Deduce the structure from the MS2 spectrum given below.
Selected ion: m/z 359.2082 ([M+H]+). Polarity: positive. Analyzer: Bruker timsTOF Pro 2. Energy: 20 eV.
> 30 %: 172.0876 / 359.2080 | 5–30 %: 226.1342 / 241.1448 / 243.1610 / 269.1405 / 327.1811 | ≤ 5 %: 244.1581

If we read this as [M+H]+, the neutral should be 359.2082 - 1.0073 = 358.2009 Da.
formula_candidates=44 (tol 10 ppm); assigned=C19H26N4O3; error=+1.2 ppm; rdbe=9
My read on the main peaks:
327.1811 C18H23N4O2+, loss of methanol (CH4O)
269.1405 C15H17N4O+, loss of C4H10O2
243.1610 C14H19N4+, loss of C5H8O3
241.1448 C14H17N4+, loss of C5H10O3
226.1342 C14H16N3+, loss of C5H11NO3
172.0876 C10H10N3+, loss of C9H17NO3
Result: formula C19H26N4O3, SMILES COCC(C)(O)C(=O)N1Cc2cnn(-c3ccccn3)c2CC(C)(C)C1
